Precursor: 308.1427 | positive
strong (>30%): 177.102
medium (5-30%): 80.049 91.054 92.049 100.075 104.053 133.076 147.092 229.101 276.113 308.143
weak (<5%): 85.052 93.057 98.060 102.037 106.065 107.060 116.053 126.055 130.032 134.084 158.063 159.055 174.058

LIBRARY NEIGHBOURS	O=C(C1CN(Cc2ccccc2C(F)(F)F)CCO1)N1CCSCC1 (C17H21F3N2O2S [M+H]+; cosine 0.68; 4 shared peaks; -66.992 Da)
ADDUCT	[M+H]+
CANDIDATE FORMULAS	C15H21N3O2S (-0.1 ppm), C8H21N9S2 (-2.3 ppm), C12H22FN3O3S (-3.8 ppm), C10H21F4N3OS (+4.2 ppm), C17H22ClNO2 (+4.9 ppm); 15 CHNOPSFCl formulas within 5 ppm
FORMULA	C15H21N3O2S
GROUPS	amide; tertiary amine; thioether; pyridine; morpholine
SMILES	O=C(C1CN(Cc2ccncc2)CCO1)N1CCSCC1
INSTRUMENT	Orbitrap ID-X
COLLISION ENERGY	NCE 45%
